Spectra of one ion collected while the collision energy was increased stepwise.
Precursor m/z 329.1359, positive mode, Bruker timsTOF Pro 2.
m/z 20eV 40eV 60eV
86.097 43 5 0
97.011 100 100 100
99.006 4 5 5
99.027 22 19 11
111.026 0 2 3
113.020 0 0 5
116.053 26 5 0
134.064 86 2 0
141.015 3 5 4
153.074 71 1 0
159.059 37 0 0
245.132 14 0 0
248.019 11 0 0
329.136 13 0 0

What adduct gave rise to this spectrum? [M+H]+
Top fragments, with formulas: 245.132 C11H21N2O2S+; 159.059 C6H11N2OS+; 153.074 C9H13S+; 134.064 C5H12NOS+; 116.053 C5H10NS+; 99.027 C5H7S+; 97.011 C5H5S+; 86.097 C5H12N+
What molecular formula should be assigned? C15H24N2O2S2
Output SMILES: CC(C)CC(NC(=O)NCC1(O)CCSC1)c1cccs1
Exam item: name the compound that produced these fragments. 3-[(3-hydroxythiolan-3-yl)methyl]-1-[3-methyl-1-(thiophen-2-yl)butyl]urea
